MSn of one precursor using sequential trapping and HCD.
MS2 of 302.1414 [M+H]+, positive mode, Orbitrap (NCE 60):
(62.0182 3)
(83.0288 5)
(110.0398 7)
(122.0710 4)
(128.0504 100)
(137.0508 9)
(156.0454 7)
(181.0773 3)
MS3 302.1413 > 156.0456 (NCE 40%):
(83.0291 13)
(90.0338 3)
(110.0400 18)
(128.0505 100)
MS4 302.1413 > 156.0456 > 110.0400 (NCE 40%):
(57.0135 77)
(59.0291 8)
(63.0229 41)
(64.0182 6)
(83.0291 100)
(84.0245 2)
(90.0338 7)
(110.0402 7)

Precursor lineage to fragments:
C15H17FN5O+ -(C5H11FN4)-> C10H6NO+
FORMULA: C15H16FN5O
SMILES: Cc1cc(F)cnc1C(=O)N1CCN(c2ncccn2)CC1
